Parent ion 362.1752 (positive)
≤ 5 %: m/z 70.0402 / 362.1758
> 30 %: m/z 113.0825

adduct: [M+H]+
neutral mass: 361.1669
candidate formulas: C18H24ClN5O (+2.7 ppm), C21H20FN5 (-6.5 ppm), C12H29Cl2N5O3 (+8.8 ppm), C12H29ClFN5O2S (-9.8 ppm); 61 CHNOPSFCl formulas within 10 ppm
formula: C18H24ClN5O
fragments: 113.0825 C4H9N4+
smiles: CN(Cc1nnc[nH]1)C(=O)NC1CCCCCC1c1ccc(Cl)cc1
instrument: Bruker timsTOF Pro 2
collision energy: 20 eV
ccs: 181.3
